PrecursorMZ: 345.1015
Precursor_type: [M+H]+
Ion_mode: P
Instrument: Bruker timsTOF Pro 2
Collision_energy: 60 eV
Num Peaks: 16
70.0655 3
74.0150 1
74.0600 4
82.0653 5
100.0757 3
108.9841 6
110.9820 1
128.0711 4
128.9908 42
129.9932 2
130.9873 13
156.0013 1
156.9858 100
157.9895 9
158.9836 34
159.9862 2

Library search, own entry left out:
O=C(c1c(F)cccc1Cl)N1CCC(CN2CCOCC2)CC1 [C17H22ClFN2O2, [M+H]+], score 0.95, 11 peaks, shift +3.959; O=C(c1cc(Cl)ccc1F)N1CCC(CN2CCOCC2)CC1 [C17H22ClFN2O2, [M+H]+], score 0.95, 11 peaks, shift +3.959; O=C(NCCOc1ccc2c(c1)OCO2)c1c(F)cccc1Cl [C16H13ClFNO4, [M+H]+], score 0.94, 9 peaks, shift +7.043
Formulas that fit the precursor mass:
C15H18ClFN2O4 (+0.9 ppm), C11H16F4N4O2S (+3.5 ppm), C9H16F3N6O3P (-9.1 ppm), C11H19F6O3P (-9.8 ppm); 89 CHNOPSFCl formulas within 10 ppm
Proposed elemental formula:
C15H18ClFN2O4
Annotate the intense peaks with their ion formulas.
156.9858 C7H3ClFO+; 128.9908 C6H3ClF+; 108.9841 C6H2Cl+
The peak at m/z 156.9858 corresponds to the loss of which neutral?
C8H16N2O3
Which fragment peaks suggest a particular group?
100.0757 = methylene-morpholinium
Elucidated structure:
CN(CC(=O)O)CC1CN(C(=O)c2ccc(Cl)cc2F)CCO1
